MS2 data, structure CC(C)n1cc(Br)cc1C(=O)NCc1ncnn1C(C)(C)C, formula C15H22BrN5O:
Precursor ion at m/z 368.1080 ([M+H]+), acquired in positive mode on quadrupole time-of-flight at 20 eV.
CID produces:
213.9864 = 100 <C8H9BrNO+> / 312.0461 = 97 <C11H15BrN5O+> / 188.0072 = 24 <C7H11BrN+> / 125.0463 = 22 <C4H5N4O+> / 368.1092 = 8 <C15H23BrN5O+> / 171.9393 = 2 <C5H3BrNO+>
